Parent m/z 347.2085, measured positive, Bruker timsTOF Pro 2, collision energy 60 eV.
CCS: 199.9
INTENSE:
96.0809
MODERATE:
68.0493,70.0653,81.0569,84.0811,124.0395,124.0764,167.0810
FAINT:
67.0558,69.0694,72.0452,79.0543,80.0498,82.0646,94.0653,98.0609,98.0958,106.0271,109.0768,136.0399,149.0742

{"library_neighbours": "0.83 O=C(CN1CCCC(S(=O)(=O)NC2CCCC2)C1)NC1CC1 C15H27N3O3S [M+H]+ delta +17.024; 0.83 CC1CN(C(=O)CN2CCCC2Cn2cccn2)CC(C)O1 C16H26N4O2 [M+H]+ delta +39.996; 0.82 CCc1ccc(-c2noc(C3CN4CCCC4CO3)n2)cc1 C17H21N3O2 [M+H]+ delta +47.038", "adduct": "[M+H]+", "formula": "C18H26N4O3", "fragments": "167.0810 C8H11N2O2+, 124.0764 C7H10NO+, 124.0395 C6H6NO2+, 96.0809 C6H10N+, 84.0811 C5H10N+, 81.0569 C5H7N+, 70.0653 C4H8N+, 68.0493 C4H6N+", "diagnostic_ions": "84.0811 = tetrahydropyridinium (piperidine type)", "smiles": "C=CCNC(=O)CN1CCC(Oc2ccc(C(=O)N(C)C)cn2)CC1", "name": "N,N-dimethyl-6-[(1-{[(prop-2-en-1-yl)carbamoyl]methyl}piperidin-4-yl)oxy]pyridine-3-carboxamide"}
